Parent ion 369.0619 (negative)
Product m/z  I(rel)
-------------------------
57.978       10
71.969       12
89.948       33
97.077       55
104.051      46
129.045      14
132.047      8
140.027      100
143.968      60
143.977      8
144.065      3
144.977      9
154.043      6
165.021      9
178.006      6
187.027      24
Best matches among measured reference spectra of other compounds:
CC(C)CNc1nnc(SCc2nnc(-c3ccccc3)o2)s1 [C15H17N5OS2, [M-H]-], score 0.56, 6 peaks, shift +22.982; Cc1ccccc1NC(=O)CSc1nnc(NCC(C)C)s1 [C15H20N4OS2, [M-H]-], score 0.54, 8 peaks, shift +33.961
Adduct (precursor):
[M-H]-
Q: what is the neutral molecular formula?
C15H19ClN4OS2
Fragment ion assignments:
140.027 C7H7ClN-; 104.051 C7H6N-; 71.969 C2OS-
Inferred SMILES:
Cc1ccc(NC(=O)CSc2nnc(NCC(C)C)s2)c(Cl)c1
Which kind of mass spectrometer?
Bruker timsTOF Pro 2
Collision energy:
60 eV
Collision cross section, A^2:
191.4
